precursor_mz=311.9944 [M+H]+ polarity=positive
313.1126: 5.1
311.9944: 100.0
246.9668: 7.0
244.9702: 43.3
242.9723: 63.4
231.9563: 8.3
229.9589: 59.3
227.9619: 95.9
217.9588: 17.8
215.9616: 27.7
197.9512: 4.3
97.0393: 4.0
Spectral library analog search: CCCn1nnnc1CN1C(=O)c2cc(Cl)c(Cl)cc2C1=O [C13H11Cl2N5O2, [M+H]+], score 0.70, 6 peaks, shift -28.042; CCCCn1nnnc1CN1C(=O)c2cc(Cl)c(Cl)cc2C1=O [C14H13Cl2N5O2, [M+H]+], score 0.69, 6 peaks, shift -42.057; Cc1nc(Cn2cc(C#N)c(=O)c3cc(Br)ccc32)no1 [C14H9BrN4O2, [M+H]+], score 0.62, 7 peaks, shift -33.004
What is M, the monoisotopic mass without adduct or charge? 310.9864
Elemental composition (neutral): C12H7Cl2N3O3
Main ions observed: 227.9619 C9H4Cl2NO2+; 215.9616 C8H4Cl2NO2+; 197.9512 C8H2Cl2NO+
Structure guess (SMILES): Cc1noc(CN2C(=O)c3cc(Cl)c(Cl)cc3C2=O)n1
Which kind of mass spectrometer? Bruker timsTOF Pro 2
Collision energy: 20 eV
Collision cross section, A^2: 164.2
